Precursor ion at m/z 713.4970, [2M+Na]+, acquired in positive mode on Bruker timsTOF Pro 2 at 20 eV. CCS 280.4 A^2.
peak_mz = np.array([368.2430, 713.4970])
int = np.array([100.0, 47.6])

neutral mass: 345.2529
formula: C19H31N5O
fragments: 368.2430 C19H31N5NaO+
rdbe: 7
